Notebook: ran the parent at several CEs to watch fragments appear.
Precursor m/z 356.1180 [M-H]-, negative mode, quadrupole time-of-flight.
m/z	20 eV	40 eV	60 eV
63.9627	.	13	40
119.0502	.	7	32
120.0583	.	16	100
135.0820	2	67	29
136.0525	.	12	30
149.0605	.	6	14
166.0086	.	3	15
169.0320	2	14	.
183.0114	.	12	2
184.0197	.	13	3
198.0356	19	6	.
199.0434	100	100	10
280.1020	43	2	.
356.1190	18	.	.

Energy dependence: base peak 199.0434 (C9H11O3S-) at low CE -> 120.0583 (C8H8O-) at high CE.
Annotate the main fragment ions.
280.1020 C14H18NO3S-; 199.0434 C9H11O3S-; 183.0114 C8H7O3S-; 169.0320 C8H9O2S-; 166.0086 C8H6O2S-; 135.0820 C9H11O-; 120.0583 C8H8O-; 119.0502 C8H7O-
What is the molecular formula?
C16H23NO6S
SMILES:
COCC1(C(=O)O)CCCN1S(=O)(=O)c1ccc(OC)c(C)c1C
